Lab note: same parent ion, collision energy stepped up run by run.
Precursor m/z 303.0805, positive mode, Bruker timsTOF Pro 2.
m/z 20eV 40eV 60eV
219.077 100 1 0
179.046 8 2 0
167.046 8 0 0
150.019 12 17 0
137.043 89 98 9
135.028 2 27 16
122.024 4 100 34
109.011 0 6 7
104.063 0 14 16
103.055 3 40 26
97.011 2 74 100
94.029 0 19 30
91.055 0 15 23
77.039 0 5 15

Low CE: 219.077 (C11H11N2O3+) most intense. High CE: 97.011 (C5H5S+) most intense.
Which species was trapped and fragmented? [M+H]+
Which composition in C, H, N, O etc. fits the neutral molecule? C15H14N2O3S
Proposed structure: O=C(O)c1cccc(C(=O)N2CCCC2c2cccs2)n1
